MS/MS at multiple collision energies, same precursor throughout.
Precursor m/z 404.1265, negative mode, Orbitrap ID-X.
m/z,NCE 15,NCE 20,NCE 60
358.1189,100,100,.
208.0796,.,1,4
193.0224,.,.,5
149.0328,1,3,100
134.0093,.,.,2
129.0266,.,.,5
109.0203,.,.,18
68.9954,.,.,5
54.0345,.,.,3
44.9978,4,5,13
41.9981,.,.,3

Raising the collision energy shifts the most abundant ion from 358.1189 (C16H19F3N3OS-) to 149.0328 (C5H4F3N2-).
What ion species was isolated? [M+HCOO]-. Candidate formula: C16H20F3N3OS. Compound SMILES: CC(C)CC(C)c1sccc1NC(=O)c1cn(C)nc1C(F)(F)F. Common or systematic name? Penthiopyrad.
